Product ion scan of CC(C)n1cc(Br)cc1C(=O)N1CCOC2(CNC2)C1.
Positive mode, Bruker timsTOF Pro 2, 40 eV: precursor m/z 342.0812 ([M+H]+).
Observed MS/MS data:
171.9395  100 (C5H3BrNO+)
213.9865  67 (C8H9BrNO+)
214.9857  9
143.9447  7 (C4H3BrN+)
257.0288  5 (C10H14BrN2O+)
157.9605  4
173.9550  3 (C5H5BrNO+)
98.0599  2 (C5H8NO+)
200.0074  2
163.0873  2 (C9H11N2O+)
